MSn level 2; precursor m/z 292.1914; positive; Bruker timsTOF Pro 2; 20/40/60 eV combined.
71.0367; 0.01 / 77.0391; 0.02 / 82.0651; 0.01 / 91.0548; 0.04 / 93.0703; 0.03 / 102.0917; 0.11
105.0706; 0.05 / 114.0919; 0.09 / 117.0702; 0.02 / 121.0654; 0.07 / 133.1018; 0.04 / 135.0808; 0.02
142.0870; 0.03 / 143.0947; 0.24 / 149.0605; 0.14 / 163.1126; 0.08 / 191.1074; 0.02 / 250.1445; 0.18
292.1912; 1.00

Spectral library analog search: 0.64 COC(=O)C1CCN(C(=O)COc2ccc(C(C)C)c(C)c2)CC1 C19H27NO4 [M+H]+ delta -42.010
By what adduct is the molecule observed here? [M+H]+
What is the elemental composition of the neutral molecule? C17H25NO3
Can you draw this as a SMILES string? Cc1ccc(C(C)C)cc1OCC(=O)N1CC(C)(CO)C1
